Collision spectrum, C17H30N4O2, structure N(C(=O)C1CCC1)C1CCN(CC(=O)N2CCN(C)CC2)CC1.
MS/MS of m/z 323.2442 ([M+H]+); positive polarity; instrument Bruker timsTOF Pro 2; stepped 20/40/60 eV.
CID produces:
Strong: [195.1498,323.2452]
Medium: [70.0655,113.1077,124.0761,152.1075]
Weak: [96.0811,98.0967,166.1231,224.1764]
Ion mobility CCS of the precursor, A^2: 187.3
